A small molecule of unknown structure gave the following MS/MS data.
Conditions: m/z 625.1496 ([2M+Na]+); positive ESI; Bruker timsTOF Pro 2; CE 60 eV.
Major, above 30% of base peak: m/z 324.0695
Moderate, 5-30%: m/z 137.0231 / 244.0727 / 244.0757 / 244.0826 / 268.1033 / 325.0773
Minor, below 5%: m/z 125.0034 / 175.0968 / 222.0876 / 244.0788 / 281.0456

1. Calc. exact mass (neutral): 301.0806
2. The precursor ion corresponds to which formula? C26H38N2NaO6S4+
3. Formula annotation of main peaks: 324.0695 C13H19NNaO3S2+; 244.0826 C11H18NOS2+
4. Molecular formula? C13H19NO3S2
5. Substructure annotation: amide; sulfone; thiophene
6. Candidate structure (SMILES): Cc1ccc(C(=O)NC2CCCC(S(C)(=O)=O)C2)s1
